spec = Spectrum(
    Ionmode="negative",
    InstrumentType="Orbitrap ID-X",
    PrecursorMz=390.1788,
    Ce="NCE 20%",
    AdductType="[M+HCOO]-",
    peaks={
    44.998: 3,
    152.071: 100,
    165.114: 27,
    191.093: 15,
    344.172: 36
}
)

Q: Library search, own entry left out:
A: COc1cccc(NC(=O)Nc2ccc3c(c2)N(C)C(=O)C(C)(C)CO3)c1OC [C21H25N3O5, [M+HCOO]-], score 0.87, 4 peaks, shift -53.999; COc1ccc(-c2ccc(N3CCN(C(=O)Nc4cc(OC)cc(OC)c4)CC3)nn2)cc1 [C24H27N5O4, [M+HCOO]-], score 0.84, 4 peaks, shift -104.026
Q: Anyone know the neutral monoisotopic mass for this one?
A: 345.1801
Q: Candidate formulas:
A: C17H23N5O3 (+1.5 ppm), C17H31NO2S2 (+2.8 ppm), C14H30ClF2N3S (-3.2 ppm), C15H28N3O4P (-3.3 ppm), C12H24ClN9O (+3.9 ppm); 17 CHNOPSFCl formulas within 5 ppm
Q: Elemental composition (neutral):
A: C17H23N5O3
Q: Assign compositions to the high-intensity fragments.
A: 344.172 C17H22N5O3-
Q: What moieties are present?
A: methoxy, urea, benzene ring, pyrimidine
Q: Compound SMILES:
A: COc1cc(NC(=O)Nc2c(C)nc(N(C)C)nc2C)cc(OC)c1
